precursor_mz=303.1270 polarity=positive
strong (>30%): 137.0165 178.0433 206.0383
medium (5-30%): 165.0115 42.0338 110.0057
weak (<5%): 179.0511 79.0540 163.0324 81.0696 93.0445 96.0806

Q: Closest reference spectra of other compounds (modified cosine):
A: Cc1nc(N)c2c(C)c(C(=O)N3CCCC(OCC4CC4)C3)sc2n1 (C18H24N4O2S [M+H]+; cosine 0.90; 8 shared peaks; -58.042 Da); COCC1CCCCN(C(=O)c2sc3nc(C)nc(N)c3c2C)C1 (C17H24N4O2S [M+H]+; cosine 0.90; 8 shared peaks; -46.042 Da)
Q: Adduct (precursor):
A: [M+H]+
Q: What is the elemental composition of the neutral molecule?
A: C15H18N4OS
Q: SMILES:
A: Cc1nc(N)c2c(C)c(C(=O)N3CCCC4CC43)sc2n1
Q: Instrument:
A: Orbitrap ID-X
Q: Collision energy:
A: 60% (normalized)
